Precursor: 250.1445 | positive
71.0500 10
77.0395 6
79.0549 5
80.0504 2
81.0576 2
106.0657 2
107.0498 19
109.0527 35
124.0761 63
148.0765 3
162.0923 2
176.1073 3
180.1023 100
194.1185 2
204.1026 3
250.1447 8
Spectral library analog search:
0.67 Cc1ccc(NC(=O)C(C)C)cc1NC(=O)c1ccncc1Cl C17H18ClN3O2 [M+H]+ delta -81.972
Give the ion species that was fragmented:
[M+H]+
Candidate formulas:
C14H19NO3 (+2.9 ppm), C9H20ClN5O (+6.4 ppm), C8H20N5O2P (+7.1 ppm), C7H16FN7O2 (+9.1 ppm); 8 CHNOPSFCl formulas within 10 ppm
Formula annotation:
C14H19NO3
Identify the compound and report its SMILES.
CCC(=O)Nc1ccc(C)c(OC2CCOC2)c1
MS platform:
Bruker timsTOF Pro 2
Which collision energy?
20/40/60 eV combined
Collision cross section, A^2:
154.2
